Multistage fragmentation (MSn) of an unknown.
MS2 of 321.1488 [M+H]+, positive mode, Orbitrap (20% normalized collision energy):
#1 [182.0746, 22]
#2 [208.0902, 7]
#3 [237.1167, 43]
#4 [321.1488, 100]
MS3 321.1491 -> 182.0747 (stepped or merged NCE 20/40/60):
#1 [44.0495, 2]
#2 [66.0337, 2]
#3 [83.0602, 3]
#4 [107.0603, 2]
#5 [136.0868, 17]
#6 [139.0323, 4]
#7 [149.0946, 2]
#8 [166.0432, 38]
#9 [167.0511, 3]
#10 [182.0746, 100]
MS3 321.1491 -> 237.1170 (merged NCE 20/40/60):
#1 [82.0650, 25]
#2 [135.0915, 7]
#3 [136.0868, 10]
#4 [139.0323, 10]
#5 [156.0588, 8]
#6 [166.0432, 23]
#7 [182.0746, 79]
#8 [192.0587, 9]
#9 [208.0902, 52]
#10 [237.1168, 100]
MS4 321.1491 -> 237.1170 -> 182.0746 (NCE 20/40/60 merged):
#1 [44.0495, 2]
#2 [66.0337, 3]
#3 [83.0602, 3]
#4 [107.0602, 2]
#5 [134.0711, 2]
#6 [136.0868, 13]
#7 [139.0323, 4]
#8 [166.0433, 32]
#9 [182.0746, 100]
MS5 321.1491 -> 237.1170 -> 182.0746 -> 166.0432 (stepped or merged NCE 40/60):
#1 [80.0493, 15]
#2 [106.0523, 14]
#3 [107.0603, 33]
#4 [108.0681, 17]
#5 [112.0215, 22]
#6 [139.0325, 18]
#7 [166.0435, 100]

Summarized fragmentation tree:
C14H21N6OS+ -(C6H9N3O)-> C8H12N3S+
C14H21N6OS+ -(C3H4N2O)-> C11H17N4S+ -(C3H5N)-> C8H12N3S+ -(CH4)-> C7H8N3S+
What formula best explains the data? C14H20N6OS. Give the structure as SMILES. n1c(CN2CCN(c3nc(SC)ncc3C)CC2)noc1C.
